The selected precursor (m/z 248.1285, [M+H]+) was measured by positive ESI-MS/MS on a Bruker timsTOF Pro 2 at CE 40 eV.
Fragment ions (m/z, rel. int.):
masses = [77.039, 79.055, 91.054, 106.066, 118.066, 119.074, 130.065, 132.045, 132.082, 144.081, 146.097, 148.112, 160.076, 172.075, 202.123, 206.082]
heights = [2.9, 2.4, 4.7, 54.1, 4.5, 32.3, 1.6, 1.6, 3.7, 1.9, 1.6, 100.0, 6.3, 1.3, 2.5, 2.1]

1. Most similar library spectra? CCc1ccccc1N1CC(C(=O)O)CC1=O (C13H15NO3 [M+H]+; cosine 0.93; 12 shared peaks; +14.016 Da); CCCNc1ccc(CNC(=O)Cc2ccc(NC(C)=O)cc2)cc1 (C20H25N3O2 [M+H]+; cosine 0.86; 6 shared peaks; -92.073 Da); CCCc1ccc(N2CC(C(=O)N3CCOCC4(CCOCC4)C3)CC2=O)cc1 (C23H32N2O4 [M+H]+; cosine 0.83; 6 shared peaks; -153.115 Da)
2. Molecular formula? C14H17NO3
3. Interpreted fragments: 160.076 C10H10NO+, 148.112 C10H14N+, 132.082 C9H10N+, 119.074 C8H9N+, 118.066 C8H8N+, 106.066 C7H8N+, 91.054 C7H7+
4. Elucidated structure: C(=O)(O)C1CC(=O)N(c2ccc(CCC)cc2)C1
